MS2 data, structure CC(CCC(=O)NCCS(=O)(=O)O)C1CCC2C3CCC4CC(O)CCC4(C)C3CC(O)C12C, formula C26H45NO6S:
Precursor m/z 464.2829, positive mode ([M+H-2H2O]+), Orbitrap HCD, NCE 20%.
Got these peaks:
intense (>30%) at m/z 126.0215 [C2H8NO3S+]; 161.1320 [C12H17+]; 175.1480 [C13H19+]; 201.1633 [C15H21+]; 208.0637 [C7H14NO4S+]; 215.1792 [C16H23+]; 339.2678 [C24H35O+]; 464.2833 [C26H42NO4S+].
moderate (5-30%) at m/z 81.0695 [C6H9+]; 135.1161 [C10H15+]; 149.1317 [C11H17+]; 189.1638 [C14H21+]; 321.2569 [C24H33+].
